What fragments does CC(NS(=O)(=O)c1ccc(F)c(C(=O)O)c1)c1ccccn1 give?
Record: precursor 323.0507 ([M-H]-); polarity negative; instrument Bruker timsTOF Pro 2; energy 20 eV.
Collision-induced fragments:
174.0034  79 [C6H5FNO2S-], 259.0541  11 [C13H11N2O2S-], 279.0620  100 [C13H12FN2O2S-]
CCS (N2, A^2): 165.8
